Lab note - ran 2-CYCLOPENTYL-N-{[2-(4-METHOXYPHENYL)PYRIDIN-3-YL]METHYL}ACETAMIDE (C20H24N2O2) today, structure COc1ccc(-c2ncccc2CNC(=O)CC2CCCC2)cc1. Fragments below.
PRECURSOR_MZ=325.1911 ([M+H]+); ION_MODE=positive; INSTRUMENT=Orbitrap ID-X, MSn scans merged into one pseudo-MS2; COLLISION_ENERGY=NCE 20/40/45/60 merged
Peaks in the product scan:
325.190 = 0.43 [C20H25N2O2+]
215.118 = 0.19 [C13H15N2O+]
198.091 = 1.00 [C13H12NO+]
187.098 = 0.38
186.091 = 0.07 [C12H12NO+]
183.068 = 0.57 [C12H9NO+]
167.073 = 0.07 [C12H9N+]
165.113 = 0.10
161.082 = 0.15
155.073 = 0.41 [C11H9N+]
154.065 = 0.58 [C11H8N+]
143.073 = 0.04 [C10H9N+]
